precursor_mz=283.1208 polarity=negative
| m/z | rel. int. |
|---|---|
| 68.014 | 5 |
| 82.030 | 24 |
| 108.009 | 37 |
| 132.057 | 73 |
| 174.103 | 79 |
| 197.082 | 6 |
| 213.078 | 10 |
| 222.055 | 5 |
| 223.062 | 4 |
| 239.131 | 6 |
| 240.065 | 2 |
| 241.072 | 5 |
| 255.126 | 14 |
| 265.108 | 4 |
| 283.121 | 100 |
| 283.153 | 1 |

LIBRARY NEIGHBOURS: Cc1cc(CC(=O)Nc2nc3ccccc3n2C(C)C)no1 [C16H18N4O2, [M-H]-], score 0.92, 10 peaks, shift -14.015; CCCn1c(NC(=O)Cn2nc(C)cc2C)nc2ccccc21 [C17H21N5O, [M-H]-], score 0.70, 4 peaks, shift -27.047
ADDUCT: [M-H]-
CANDIDATE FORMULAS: C15H16N4O2 (+2.6 ppm), C14H20O6 (+7.3 ppm), C11H22ClFN2O3 (-7.8 ppm), C12H26ClO3P (-9.6 ppm); 25 CHNOPSFCl formulas within 10 ppm
FORMULA: C15H16N4O2
SMILES: c12ccccc1n(C(C)C)c(NC(=O)Cc1ccon1)n2
NAME: 2-(1,2-oxazol-3-yl)-N-[1-(propan-2-yl)-1H-1,3-benzodiazol-2-yl]acetamide
INSTRUMENT: Bruker timsTOF Pro 2
COLLISION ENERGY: 20 eV
CCS: 169.2
